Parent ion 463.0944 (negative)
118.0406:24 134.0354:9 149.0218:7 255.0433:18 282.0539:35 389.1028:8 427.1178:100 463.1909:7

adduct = [M-H]-
formula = C22H18Cl2N8
fragments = 427.1178 C22H16ClN8-, 118.0406 C6H4N3-
class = Organoheterocyclic compounds > Diazines > Pyrimidines and pyrimidine derivatives
groups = nitrile, benzene ring, pyridine, imidazole, pyrimidine, aryl chloride
smiles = Cc1cnc(-c2cnc(NCCNc3ccc(C#N)cn3)nc2-c2ccc(Cl)cc2Cl)[nH]1
instrument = Orbitrap ID-X
collision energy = merged NCE 15/20/60
